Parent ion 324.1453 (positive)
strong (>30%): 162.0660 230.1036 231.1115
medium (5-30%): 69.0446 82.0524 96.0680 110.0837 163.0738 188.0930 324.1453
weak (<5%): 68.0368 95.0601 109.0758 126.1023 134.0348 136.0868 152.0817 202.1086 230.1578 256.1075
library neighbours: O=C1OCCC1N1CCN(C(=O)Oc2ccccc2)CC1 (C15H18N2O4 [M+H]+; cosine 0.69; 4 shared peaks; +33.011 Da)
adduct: [M+H]+
neutral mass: 323.1382
formula: C17H17N5O2
fragments: 231.1115 C13H15N2O2+; 230.1036 C11H12N5O+; 162.0660 C8H8N3O+
smiles: c1(NCCCn2ccnc2)oc(COc2ccccc2)nc1C#N
instrument: Orbitrap ID-X
collision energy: 30% (normalized)
